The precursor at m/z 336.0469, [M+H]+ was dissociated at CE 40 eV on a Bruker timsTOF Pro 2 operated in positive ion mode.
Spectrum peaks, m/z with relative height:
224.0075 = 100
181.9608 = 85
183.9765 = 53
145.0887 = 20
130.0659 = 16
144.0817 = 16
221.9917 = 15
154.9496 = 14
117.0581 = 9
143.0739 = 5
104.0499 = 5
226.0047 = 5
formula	C13H14BrN5O
smiles	O=C(NC1CCN(c2ccccc2Br)C1)c1c[nH]nn1
